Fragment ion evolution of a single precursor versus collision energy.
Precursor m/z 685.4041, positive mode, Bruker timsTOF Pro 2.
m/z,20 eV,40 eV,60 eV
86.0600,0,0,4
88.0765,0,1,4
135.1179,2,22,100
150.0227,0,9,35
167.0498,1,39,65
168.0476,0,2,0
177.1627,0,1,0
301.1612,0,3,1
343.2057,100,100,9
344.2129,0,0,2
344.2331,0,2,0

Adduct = [2M+H]+
Formula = C17H30N2O3S
Smiles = CCC(NS(=O)(=O)N1CCOCC1)C12CC3CC(CC(C3)C1)C2
